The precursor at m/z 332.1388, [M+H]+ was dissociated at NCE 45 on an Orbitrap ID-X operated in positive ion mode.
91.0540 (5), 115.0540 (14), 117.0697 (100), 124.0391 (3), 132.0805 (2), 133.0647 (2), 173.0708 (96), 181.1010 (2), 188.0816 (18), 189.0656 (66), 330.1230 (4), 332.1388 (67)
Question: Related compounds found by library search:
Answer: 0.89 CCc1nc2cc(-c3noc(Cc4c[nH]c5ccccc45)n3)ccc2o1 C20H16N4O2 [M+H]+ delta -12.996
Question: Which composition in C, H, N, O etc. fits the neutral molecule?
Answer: C20H17N3O2
Question: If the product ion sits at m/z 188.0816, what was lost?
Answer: C10H8O
Question: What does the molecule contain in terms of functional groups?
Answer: benzene ring
Question: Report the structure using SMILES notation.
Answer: c1cccc(C2(c3nc(-c4ccc5oc(CC)nc5c4)no3)CC2)c1
